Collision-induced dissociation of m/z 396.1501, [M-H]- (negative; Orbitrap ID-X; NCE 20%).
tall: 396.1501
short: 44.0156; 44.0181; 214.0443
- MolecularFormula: C20H23N5O2S
- Can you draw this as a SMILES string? CN(C)C(=O)N1CCC(C(=O)Nc2ncc(Cc3ccc(C#N)cc3)s2)CC1
